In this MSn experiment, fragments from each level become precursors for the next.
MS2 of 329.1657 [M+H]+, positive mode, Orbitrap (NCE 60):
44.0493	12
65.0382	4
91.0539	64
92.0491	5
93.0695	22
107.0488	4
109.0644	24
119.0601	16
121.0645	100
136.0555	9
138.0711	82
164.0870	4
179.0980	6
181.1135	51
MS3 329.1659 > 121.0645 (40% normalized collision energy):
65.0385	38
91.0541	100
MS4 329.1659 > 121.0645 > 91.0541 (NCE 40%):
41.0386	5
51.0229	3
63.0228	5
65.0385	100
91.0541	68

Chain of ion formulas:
C19H22FN2O2+ -(C11H13FN2O)-> C8H9O+ -(CH2O)-> C7H7+
Chemical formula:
C19H21FN2O2
Identify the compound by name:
1-(4-fluorophenyl)-4-[(2-methoxyphenyl)acetyl]piperazine
Enter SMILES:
COc1ccccc1CC(=O)N1CCN(c2ccc(F)cc2)CC1
